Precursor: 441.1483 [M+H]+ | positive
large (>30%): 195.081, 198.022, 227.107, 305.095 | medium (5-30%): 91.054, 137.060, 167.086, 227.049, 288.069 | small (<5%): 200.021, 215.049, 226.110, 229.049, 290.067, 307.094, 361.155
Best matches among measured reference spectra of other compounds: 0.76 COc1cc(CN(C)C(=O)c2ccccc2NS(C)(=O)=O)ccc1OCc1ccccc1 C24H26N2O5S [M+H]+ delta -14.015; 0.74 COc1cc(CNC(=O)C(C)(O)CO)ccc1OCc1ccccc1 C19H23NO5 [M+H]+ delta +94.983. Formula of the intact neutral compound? C23H24N2O5S. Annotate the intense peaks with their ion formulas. 305.095 C15H17N2O3S+, 288.069 C15H14NO3S+, 227.107 C15H15O2+, 198.022 C8H8NO3S+, 195.081 C14H11O+. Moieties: amide, methoxy, aniline nitrogen, sulfonamide, benzene ring. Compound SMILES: COc1cc(CNC(=O)c2ccccc2NS(C)(=O)=O)ccc1OCc1ccccc1. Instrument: Bruker timsTOF Pro 2. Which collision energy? 20 eV. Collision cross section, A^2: 198.3.
